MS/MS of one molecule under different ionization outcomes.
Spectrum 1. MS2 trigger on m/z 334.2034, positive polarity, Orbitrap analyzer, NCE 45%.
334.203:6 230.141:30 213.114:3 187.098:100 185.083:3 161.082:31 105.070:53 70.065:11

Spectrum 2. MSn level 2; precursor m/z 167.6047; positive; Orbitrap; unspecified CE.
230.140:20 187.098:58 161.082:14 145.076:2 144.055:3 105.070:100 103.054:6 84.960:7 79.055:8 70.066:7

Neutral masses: 333.1961 from 334.2034 as [M+H]+, 333.1948 from 167.6047 as [M+2H]2+.
Deduce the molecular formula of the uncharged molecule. C20H23N5. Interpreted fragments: from the [M+2H]2+ precursor, 230.140 C12H16N5+; 187.098 C10H11N4+; 105.070 C8H9+; 79.055 C6H7+; 70.066 C4H8N+. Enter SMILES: CC(Nc1nc(N2CCNCC2)nc2ccccc12)c1ccccc1.
